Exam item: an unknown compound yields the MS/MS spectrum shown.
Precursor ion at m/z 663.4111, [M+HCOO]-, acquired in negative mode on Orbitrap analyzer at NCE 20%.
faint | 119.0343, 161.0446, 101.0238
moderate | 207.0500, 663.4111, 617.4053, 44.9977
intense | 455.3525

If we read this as [M+HCOO]-, the neutral should be 663.4111 - 44.9982 = 618.4129 Da.
How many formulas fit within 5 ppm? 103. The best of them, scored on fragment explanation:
C34H60F2O5S -0.1 ppm, 100%
C30H51FN10O3 -0.1 ppm, 100%
C36H58O8 -0.4 ppm, 100%
C32H54F4N4O3 -0.5 ppm, 100%
C37H62O3S2 -1.8 ppm, 100%
Result: C36H58O8 (-0.4 ppm, RDBE 8). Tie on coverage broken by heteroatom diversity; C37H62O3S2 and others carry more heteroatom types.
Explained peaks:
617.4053 C36H57O8-, loss of formic acid from the adduct (CH2O2)
455.3525 C30H47O3-, loss of C7H12O7
207.0500 C7H11O7-, loss of C30H48O3
119.0343 C4H7O4-, loss of C33H52O6
44.9977 CHO2-, loss of C36H58O8
Fragment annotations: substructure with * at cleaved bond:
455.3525 *OC(=O)C12CCC(C)(C)CC1C1=CCC3C4(C)CCC(O)C(C)(C)C4CCC3(C)C1(C)CC2
207.0500 *C(=O)OC1OC(CO)C(O)C(O)C1O
119.0343 *OC(CO)C(O)C(*)O
Answer: C36H58O8, CC1(C)CCC2(C(=O)OC3OC(CO)C(O)C(O)C3O)CCC3(C)C(=CCC4C5(C)CCC(O)C(C)(C)C5CCC43C)C2C1
Biosynthetic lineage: Terpenoids > Triterpenoids > Oleanane triterpenoids
What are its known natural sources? Panax japonicus, Hemsleya macrosperma, among others
